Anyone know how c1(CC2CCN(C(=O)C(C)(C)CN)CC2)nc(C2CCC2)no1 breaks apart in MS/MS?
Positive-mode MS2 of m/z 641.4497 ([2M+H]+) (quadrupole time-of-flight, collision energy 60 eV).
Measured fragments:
m_z <- c(82.065, 100.076, 126.089, 222.160, 304.203)
height <- c(14, 7, 21, 81, 100)
label <- c("C5H8N+", "C5H10NO+", NA, "C12H20N3O+", "C17H26N3O2+")
CCS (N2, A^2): 256.8
